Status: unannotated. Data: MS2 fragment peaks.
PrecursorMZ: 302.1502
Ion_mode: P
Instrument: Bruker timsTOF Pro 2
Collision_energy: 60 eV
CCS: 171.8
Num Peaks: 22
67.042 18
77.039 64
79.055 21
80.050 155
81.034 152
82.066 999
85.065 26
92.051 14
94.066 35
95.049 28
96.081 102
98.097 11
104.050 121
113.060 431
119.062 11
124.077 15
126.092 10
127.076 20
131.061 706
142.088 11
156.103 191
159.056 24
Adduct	[M+H]+
Precursor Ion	C16H20N3O3+
Fragments	156.103 C8H14NO2+; 131.061 C8H7N2+; 113.060 C6H9O2+; 104.050 C7H6N+; 96.081 C6H10N+; 82.066 C5H8N+; 81.034 C5H5O+; 80.050 C5H6N+
Diagnostic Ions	77.039 = phenyl
Formula	C16H19N3O3
Rdbe	9
Smiles	COC(=O)C1CCN(C(=O)Cn2cnc3ccccc32)CC1
